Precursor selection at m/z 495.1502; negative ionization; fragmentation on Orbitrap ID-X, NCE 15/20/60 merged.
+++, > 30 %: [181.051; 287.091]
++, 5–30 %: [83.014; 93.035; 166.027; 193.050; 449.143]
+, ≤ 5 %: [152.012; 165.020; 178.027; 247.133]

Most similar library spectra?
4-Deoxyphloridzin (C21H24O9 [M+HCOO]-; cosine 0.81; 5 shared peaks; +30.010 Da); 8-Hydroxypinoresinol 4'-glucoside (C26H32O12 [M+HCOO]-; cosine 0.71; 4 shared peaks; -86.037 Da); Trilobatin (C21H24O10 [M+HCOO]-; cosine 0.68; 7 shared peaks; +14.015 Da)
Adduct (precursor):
[M+HCOO]-
Top-ranked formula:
C22H26O10
Major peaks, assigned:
449.143 C22H25O10-, 193.050 C10H9O4-, 181.051 C9H9O4-, 166.027 C8H6O4-, 93.035 C6H5O-
What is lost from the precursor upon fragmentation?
CH2O2 (formic acid from the adduct) to 449.143
Anyone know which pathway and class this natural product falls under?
Shikimates and Phenylpropanoids; Flavonoids; Chalcones
Which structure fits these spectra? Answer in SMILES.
COc1ccc(CCC(=O)c2c(O)cc(O)cc2OC2OC(CO)C(O)C(O)C2O)cc1
Substance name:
4-Methoxyphlorizin
